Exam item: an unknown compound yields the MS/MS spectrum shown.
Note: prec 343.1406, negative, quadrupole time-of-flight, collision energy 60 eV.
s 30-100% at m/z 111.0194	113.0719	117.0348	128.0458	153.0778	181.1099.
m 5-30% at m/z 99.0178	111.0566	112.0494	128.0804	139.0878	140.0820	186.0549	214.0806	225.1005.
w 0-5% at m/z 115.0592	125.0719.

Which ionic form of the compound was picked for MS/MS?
[M-H]-
What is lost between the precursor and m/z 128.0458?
C13H13NO2
What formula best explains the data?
C17H20N4O4
What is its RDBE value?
10
2D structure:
O=C(NCCc1nc(=O)o[nH]1)C1CCCN1C(=O)Cc1ccccc1
State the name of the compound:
N-[2-(5-oxo-2,5-dihydro-1,2,4-oxadiazol-3-yl)ethyl]-1-(2-phenylacetyl)pyrrolidine-2-carboxamide
